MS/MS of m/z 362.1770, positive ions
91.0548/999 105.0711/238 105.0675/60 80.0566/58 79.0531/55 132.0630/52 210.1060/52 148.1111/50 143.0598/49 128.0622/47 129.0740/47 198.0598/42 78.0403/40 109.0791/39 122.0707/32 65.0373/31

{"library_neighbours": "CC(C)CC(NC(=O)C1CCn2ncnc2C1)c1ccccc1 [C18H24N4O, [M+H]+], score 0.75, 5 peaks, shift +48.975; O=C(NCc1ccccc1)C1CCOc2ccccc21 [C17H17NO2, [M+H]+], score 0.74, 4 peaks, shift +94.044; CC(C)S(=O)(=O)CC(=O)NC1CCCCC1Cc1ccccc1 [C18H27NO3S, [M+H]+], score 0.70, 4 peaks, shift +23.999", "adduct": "[M+Na]+", "neutral_mass": "339.1868", "candidate_formulas": "C16H23F2N5O (+2.1 ppm), C14H28F2N3O2P (-2.8 ppm), C18H29NO3S (+2.8 ppm), C16H26FN5S (-4.5 ppm), C15H31ClFN3S (-9.9 ppm); 26 CHNOPSFCl formulas within 10 ppm", "formula": "C18H29NO3S", "groups": "sulfonamide, benzene ring", "smiles": "CCC(CC)C(NS(=O)(=O)CC1CCOCC1)c1ccccc1", "instrument": "Bruker timsTOF Pro 2", "collision_energy": "60 eV", "ccs": "189.8"}
